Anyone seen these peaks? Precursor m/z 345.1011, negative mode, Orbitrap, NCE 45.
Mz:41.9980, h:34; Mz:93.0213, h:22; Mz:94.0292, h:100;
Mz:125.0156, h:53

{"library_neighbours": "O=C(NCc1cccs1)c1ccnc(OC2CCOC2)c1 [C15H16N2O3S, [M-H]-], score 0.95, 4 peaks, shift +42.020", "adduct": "[M-H]-", "neutral_mass": "346.1084", "formula": "C18H19ClN2O3", "smiles": "O=C(NCCc1ccc(Cl)cc1)c1ccnc(OC2CCOC2)c1"}
